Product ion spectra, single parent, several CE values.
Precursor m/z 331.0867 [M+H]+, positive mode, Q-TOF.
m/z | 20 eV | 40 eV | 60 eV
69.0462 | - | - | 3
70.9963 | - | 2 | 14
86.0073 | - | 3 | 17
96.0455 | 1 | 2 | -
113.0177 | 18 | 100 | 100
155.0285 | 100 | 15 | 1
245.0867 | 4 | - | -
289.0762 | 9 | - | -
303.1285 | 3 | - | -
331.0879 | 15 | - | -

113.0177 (C4H5N2S+) becomes the base peak at high energy, while 155.0285 (C6H7N2OS+) holds that role at low energy.
Note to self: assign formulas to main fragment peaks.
155.0285 C6H7N2OS+; 113.0177 C4H5N2S+; 86.0073 C3H4NS+
Q: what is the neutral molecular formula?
C15H14N4O3S
Q: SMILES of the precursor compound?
CC(=O)Nc1nc(Cn2c(-c3ccccc3C)noc2=O)cs1
